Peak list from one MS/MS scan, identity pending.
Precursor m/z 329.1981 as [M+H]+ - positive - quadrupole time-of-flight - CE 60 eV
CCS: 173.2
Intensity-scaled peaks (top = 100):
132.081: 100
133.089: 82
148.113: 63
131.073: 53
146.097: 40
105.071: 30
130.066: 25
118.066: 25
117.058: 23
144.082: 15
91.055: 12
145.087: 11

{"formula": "C18H24N4O2", "smiles": "Cc1cc(CNC(=O)N2CCN(c3cccc(C)c3C)CC2)no1"}
